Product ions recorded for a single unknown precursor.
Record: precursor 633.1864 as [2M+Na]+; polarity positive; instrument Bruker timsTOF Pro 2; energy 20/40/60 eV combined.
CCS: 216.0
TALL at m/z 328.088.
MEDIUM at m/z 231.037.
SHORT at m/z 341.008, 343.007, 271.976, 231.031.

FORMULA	C12H14F3N3O3
GROUPS	carboxylic acid, amide, pyrrolidine, pyrazole, trifluoromethyl
SMILES	CC(C(=O)N1CCCC1C(=O)O)n1ccc(C(F)(F)F)n1
NAME	1-{2-[3-(trifluoromethyl)-1H-pyrazol-1-yl]propanoyl}pyrrolidine-2-carboxylic acid
